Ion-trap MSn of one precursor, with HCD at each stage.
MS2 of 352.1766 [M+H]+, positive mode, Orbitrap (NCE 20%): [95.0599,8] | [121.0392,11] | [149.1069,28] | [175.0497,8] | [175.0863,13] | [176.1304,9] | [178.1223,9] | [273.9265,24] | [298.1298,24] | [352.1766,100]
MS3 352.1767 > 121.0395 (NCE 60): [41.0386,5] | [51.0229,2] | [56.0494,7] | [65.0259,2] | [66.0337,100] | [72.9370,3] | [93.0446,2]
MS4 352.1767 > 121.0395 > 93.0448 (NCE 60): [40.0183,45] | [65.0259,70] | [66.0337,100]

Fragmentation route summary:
C19H22N5O2+ -(C13H17N3O)-> C6H5N2O+ -(CO)-> C5H5N2+
{"formula": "C19H21N5O2", "smiles": "Cc1ccc(-c2[nH]nc(NC(=O)c3ccc(NCC4CC4)nc3)c2C)o1", "name": "6-[(cyclopropylmethyl)amino]-N-[4-methyl-3-(5-methylfuran-2-yl)-1H-pyrazol-5-yl]pyridine-3-carboxamide"}
